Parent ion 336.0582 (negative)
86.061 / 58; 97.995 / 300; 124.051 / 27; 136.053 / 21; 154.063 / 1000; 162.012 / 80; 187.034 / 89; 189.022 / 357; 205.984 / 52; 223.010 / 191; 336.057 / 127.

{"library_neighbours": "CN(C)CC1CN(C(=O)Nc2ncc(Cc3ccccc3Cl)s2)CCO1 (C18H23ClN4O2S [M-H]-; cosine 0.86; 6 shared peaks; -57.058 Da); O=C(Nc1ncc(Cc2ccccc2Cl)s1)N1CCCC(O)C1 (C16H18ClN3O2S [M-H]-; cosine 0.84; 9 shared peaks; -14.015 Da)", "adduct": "[M-H]-", "formula": "C15H16ClN3O2S", "name": "N-{5-[(2-chlorophenyl)methyl]-1,3-thiazol-2-yl}morpholine-4-carboxamide", "smiles": "O=C(Nc1ncc(Cc2ccccc2Cl)s1)N1CCOCC1", "instrument": "Bruker timsTOF Pro 2", "collision_energy": "40 eV", "ccs": "185.0"}
